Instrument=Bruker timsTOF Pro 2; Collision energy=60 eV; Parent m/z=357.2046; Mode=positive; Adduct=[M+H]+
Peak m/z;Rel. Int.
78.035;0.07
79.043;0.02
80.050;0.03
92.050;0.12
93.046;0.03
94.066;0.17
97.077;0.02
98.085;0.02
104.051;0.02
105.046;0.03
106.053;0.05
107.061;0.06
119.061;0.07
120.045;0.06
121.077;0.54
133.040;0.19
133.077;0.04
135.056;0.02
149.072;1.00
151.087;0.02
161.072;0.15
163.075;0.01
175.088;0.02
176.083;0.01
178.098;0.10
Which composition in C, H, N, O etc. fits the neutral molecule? C18H24N6O2. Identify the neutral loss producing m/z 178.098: C9H13N3O. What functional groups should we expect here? amide; tertiary amine; pyridine; piperazine. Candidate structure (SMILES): O=C(c1cnccc1N(C)C)N1CCN(C)C(c2nc(C3CC3)no2)C1.
